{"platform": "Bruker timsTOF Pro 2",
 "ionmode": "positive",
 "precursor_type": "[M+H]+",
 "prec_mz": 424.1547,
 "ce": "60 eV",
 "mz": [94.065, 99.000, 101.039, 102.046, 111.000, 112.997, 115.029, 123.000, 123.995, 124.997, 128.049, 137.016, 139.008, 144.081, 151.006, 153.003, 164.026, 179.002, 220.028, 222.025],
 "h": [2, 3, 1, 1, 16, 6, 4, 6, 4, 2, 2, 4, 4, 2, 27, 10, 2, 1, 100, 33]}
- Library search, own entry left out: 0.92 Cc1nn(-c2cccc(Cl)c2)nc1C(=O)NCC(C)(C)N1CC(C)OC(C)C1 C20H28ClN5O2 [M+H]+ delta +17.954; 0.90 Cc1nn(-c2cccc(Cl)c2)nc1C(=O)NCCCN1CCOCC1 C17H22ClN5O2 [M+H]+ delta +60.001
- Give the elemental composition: C22H22ClN5O2
- Compound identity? 1-[2-(3-chlorophenyl)-5-methyl-2H-1,2,3-triazole-4-carbonyl]-N-phenylpiperidine-4-carboxamide
- Elucidated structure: Cc1nn(-c2cccc(Cl)c2)nc1C(=O)N1CCC(C(=O)Nc2ccccc2)CC1
